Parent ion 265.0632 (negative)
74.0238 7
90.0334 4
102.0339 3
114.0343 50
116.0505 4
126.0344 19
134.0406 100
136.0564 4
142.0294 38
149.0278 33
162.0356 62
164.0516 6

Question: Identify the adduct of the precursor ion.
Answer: [M-H]-
Question: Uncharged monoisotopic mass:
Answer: 266.0703
Question: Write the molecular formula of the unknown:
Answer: C12H11FN2O4
Question: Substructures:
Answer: carboxylic acid, amide, lactam, benzene ring, aryl fluoride
Question: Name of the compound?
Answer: 2-[(7-fluoro-2-oxo-1,2,3,4-tetrahydroquinolin-4-yl)formamido]acetic acid
Question: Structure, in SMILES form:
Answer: O=C(O)CNC(=O)C1CC(=O)Nc2cc(F)ccc21
Question: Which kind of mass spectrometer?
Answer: Bruker timsTOF Pro 2
Question: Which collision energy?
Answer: 60 eV
Question: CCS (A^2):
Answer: 154.1
